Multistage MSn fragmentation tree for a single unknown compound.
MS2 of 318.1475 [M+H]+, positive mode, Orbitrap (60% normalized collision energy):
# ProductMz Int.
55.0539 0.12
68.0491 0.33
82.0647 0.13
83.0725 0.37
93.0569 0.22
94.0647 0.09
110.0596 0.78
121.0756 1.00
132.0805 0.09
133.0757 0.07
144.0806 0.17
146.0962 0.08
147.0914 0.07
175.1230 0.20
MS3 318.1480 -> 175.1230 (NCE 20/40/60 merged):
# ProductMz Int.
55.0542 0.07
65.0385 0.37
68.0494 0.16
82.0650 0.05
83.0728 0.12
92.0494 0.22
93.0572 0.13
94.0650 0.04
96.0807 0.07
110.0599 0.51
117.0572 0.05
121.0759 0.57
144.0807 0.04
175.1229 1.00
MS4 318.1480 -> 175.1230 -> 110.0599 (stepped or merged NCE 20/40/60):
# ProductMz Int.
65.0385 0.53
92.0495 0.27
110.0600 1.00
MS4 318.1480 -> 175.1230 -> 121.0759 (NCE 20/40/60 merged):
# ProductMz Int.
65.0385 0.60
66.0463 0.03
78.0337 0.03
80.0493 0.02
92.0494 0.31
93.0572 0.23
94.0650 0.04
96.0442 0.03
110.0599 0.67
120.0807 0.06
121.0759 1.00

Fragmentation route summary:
C16H21ClN5+ -(C5H6ClN3)-> C11H15N2+ -(C4H6)-> C7H9N2+
{"formula": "C16H20ClN5", "smiles": "CN(c1ncc(Cl)cn1)C1CCN(Cc2ccccn2)CC1"}
